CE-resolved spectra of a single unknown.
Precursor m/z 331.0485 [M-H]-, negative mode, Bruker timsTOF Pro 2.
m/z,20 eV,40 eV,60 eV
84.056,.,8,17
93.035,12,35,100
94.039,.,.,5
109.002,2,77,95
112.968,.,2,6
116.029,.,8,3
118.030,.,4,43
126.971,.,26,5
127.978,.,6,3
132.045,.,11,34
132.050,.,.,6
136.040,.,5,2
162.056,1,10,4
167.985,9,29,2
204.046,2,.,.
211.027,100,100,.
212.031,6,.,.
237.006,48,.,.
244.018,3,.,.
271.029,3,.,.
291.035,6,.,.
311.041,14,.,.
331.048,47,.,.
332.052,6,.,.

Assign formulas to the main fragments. 311.041 C12H9F2N4O2S-, 237.006 C6H4F3N4OS-, 211.027 C5H6F3N4S-, 167.985 C3HF3N3S-, 162.056 C9H8NO2-, 132.045 C8H6NO-, 118.030 C7H4NO-. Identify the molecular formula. C12H11F3N4O2S. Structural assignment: O=C(NCCNc1nnc(C(F)(F)F)s1)c1ccc(O)cc1. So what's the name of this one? 4-hydroxy-N-(2-{[5-(trifluoromethyl)-1,3,4-thiadiazol-2-yl]amino}ethyl)benzamide.
